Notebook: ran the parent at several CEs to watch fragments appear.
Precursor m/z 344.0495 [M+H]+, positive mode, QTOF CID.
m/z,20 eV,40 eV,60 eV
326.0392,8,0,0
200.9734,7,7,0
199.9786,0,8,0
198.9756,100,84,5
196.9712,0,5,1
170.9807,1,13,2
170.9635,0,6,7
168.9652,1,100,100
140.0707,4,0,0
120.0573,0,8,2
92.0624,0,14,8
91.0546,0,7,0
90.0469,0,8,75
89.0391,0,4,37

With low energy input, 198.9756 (C8H8BrO+) is the prominent product ion; with high energy input, 168.9652 (C7H6Br+) is.
Fragments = 198.9756 C8H8BrO+; 170.9807 C7H8Br+; 168.9652 C7H6Br+; 92.0624 C7H8+; 90.0469 C7H6+; 89.0391 C7H5+
Formula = C14H18BrNO4
Smiles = COc1ccc(Br)cc1CNC(=O)CCCCC(=O)O
